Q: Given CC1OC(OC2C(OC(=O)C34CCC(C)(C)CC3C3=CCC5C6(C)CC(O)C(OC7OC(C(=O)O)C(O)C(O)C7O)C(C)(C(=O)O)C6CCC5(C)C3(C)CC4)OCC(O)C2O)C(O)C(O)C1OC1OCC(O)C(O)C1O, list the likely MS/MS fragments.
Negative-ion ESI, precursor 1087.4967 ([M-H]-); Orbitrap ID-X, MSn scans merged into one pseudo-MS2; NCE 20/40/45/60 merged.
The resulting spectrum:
strong (>30%): 59.014 71.014 72.993 85.029 113.024 193.035
medium (5-30%): 57.034 73.029 89.024 101.024 103.003 131.035
